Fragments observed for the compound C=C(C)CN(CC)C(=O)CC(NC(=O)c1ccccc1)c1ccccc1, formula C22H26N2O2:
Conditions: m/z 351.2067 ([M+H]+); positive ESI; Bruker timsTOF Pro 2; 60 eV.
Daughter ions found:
strong (>30%): 77.040 [C6H5+] 103.055 [C8H7+] 105.035 [C7H5O+] 131.050 [C9H7O+]
medium (5-30%): 98.061 [C5H8NO+]
weak (<5%): 91.055 [C7H7+] 98.098 [C6H12N+] 100.113 [C6H14N+] 126.092 [C7H12NO+]
Collision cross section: 189.8
